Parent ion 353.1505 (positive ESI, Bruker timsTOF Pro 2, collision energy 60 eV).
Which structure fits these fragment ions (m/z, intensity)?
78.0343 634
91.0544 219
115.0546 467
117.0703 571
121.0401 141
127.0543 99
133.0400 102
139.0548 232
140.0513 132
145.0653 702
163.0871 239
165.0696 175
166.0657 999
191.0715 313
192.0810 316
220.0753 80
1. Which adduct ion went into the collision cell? [M+H]+
2. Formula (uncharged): C20H20N2O4
3. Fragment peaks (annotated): 166.0657 C12H8N+; 163.0871 C9H11N2O+; 145.0653 C10H9O+; 121.0401 C6H5N2O+; 117.0703 C9H9+; 115.0546 C9H7+; 91.0544 C7H7+; 78.0343 C5H4N+
4. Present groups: carboxylic acid, amide, benzene ring, pyridine, furan
5. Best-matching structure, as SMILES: CCCN(C(=O)c1cc(C(=O)O)ccn1)C(C)c1cc2ccccc2o1
